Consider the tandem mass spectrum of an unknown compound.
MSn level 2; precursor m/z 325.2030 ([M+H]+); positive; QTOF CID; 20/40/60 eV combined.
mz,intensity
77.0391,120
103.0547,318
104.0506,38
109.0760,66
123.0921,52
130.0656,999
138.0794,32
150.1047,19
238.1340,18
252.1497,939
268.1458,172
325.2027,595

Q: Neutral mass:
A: 324.1950
Q: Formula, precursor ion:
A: C19H25N4O+
Q: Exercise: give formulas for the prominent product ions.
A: 268.1458 C16H18N3O+, 252.1497 C16H18N3+, 130.0656 C9H8N+, 123.0921 C7H11N2+, 109.0760 C6H9N2+, 104.0506 C7H6N+, 103.0547 C8H7+, 77.0391 C6H5+
Q: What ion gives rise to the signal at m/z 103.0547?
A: C8H7+
Q: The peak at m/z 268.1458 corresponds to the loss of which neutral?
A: C3H7N
Q: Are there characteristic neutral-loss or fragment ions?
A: 77.0391 = phenyl
Q: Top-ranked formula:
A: C19H24N4O
Q: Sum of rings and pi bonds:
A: 10
Q: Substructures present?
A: tertiary amine; nitrile; benzene ring; morpholine; pyrazole
Q: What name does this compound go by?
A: 4-{[3,5-dimethyl-4-(4-methylmorpholin-3-yl)-1H-pyrazol-1-yl]methyl}-2-methylbenzonitrile
Q: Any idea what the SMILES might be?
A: Cc1c(C2COCCN2C)c(C)nn1Cc1ccc(C#N)c(C)c1
